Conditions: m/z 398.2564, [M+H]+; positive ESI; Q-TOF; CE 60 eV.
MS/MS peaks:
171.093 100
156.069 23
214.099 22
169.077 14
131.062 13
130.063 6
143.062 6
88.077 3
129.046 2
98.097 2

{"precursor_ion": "C22H32N5O2+", "formula": "C22H31N5O2", "rdbe": "10", "groups": "tertiary amine, urea, benzene ring, piperidine, morpholine, imidazole", "smiles": "CC1(N2CCOCC2)CCN(C(=O)NCc2nc3ccccc3n2C2CC2)CC1", "name": "N-[(1-cyclopropyl-1H-1,3-benzodiazol-2-yl)methyl]-4-methyl-4-(morpholin-4-yl)piperidine-1-carboxamide"}
